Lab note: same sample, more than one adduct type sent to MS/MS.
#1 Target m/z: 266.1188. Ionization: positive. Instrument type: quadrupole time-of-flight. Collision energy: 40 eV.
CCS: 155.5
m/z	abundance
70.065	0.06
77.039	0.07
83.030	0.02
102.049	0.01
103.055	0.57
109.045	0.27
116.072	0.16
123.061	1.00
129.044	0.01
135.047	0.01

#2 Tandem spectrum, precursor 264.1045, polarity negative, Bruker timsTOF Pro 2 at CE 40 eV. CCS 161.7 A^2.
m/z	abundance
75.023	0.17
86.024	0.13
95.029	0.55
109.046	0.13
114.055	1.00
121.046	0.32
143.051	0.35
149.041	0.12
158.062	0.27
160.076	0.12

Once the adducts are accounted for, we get 265.1115 from 266.1188 as [M+H]+; 265.1118 from 264.1045 as [M-H]-.
Molecular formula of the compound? C14H16FNO3
What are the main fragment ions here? from the [M-H]- precursor, 121.046 C8H6F-; 114.055 C5H8NO2-; 95.029 C6H4F-; 86.024 C3H4NO2-; 75.023 C6H3-
Enter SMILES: O=C(O)CN(C(=O)CCc1ccccc1F)C1CC1
Compound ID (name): 2-[N-cyclopropyl-3-(2-fluorophenyl)propanamido]acetic acid
